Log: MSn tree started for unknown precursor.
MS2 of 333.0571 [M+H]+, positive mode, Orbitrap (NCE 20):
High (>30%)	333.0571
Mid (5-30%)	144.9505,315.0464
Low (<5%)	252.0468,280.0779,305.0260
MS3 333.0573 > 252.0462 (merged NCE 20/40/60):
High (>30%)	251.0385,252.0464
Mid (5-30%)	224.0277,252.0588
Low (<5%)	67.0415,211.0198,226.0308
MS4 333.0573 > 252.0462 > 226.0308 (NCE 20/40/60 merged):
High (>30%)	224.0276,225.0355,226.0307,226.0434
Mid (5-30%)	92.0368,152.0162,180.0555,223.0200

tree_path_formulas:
C15H14ClN4OS+ -(C2H6ClO)-> C13H8N4S+ -(C2H2)-> C11H6N4S+
{"formula": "C15H13ClN4OS", "smiles": "c1ccc(NC(=O)c2ccc(Cl)s2)c2nnc(C3CCC3)n12", "name": "5-CHLORO-N-{3-CYCLOBUTYL-[1,2,4]TRIAZOLO[4,3-A]PYRIDIN-8-YL}THIOPHENE-2-CARBOXAMIDE"}
